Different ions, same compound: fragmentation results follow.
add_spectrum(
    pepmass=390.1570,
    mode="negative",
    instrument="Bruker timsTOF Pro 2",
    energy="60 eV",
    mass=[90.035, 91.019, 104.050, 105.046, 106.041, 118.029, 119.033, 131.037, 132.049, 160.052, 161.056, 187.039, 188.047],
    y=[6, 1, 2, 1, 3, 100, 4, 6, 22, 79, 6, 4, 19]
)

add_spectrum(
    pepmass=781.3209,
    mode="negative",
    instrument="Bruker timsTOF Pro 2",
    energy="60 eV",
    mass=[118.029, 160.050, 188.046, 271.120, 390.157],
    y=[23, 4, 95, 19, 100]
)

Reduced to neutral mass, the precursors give 391.1643 from 390.1570 as [M-H]-; 391.1641 from 781.3209 as [2M-H]-.
1. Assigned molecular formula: C21H21N5O3
2. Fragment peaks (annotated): from the [2M-H]- precursor, 390.157 C21H20N5O3-, 271.120 C14H15N4O2-, 188.046 C9H6N3O2-, 160.050 C8H6N3O-, 118.029 C7H4NO-
3. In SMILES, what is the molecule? Cc1[nH]c2ccnn2c(=O)c1CC(=O)N1CCC(Oc2cccc(C#N)c2)CC1
4. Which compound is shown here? 3-{[1-(2-{5-methyl-7-oxo-4H,7H-pyrazolo[1,5-a]pyrimidin-6-yl}acetyl)piperidin-4-yl]oxy}benzonitrile
